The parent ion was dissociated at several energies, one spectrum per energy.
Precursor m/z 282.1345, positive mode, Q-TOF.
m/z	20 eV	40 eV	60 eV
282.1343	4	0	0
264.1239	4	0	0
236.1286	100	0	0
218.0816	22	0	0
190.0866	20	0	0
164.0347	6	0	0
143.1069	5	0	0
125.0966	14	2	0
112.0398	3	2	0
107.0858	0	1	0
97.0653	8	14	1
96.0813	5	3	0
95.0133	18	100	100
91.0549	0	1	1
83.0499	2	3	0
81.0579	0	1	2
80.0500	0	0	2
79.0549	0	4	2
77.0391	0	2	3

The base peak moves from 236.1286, C13H18NO3+, at the lowest energy to 95.0133, C5H3O2+, at the highest.
- What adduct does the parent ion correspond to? [M+H]+
- Empirical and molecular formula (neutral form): C14H19NO5
- Please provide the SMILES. CCOC1CC(NC(=O)c2ccco2)(C(=O)O)C1(C)C
